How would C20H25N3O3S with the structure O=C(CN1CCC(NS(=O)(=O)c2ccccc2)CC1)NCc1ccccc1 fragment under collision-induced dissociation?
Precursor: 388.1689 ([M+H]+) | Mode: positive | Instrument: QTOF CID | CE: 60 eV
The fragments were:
dominant:
77.040,91.055,96.082,111.093
intermediate:
84.082,97.077,125.006,141.001,210.059
minor:
81.058,82.067,120.081
Collision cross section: 203.3
